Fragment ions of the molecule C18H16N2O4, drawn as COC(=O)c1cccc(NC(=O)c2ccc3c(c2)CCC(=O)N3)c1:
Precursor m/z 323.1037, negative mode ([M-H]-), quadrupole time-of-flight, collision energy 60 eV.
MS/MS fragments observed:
235.0866 5
220.0848 2
148.0424 5 C8H6NO2-
146.0624 100 C9H8NO-
120.0452 4 C7H6NO-
118.0288 10
90.0347 8 C6H4N-
Collision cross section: 185.3
